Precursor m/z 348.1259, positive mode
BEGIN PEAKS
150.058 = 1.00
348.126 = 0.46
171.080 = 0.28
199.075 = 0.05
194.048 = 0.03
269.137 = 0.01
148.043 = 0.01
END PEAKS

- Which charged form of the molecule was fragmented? [M+H]+
- Candidate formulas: C10H17N7O7 (-0.9 ppm), C18H21NO4S (-1.5 ppm), C18H19ClFN3O (-4.2 ppm), C10H21Cl2F2N7 (-5.0 ppm); 40 CHNOPSFCl formulas within 5 ppm
- What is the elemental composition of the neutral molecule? C18H21NO4S
- Which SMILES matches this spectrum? c12cc3occ(CC(=O)N4CCC(S(C)(=O)=O)C4)c3cc1CCC2
- Instrument: Orbitrap ID-X
- Which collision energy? NCE 20
